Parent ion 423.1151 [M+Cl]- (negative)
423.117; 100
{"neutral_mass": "388.1457", "formula": "C20H24N2O4S", "instrument": "Orbitrap ID-X", "collision_energy": "merged NCE 15/20/60"}
